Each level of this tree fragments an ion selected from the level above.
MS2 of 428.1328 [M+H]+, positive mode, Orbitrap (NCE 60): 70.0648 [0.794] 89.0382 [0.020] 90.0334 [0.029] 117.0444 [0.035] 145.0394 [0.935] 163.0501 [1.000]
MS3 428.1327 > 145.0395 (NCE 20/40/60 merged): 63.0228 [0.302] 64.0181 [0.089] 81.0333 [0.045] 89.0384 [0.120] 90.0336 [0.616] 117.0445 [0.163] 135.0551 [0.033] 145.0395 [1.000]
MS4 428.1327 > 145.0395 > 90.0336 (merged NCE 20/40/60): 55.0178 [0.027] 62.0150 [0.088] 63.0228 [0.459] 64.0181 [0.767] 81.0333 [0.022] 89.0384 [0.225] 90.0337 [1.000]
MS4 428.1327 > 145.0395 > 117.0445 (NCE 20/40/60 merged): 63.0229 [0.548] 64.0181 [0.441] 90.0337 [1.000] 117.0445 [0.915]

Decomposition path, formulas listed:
C21H17F3N5O2+ -(C13H12F3N3O)-> C8H5N2O+ -(C2HNO)-> C6H4N+
C21H17F3N5O2+ -(C13H12F3N3O)-> C8H5N2O+ -(CO)-> C7H5N2+
- Molecular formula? C21H16F3N5O2
- So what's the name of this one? 3-(2-{3-[3-(TRIFLUOROMETHYL)PHENYL]-1,2,4-OXADIAZOL-5-YL}PYRROLIDINE-1-CARBONYL)-1H-INDAZOLE
- Molecular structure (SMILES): O=C(c1n[nH]c2ccccc12)N1CCCC1c1nc(-c2cccc(C(F)(F)F)c2)no1
